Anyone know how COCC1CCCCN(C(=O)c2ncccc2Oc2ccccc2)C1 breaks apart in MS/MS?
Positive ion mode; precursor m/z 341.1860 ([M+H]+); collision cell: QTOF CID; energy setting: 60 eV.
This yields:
m/z (Th): 115.055,140.050,141.058,142.066,170.061,171.045,198.056
intensity: 100,4,12,53,51,4,86
Collision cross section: 178.9
